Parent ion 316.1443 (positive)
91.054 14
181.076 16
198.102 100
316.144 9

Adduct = [M+H]+
Formula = C20H17N3O
Fragments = 198.102 C12H12N3+; 181.076 C12H9N2+; 91.054 C7H7+
Diagnostic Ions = 91.054 = benzyl/tropylium
Smiles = O=C(Cc1ccccc1)NN=C(c1ccccc1)c1cccnc1
Instrument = Orbitrap ID-X
Collision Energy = NCE 30%
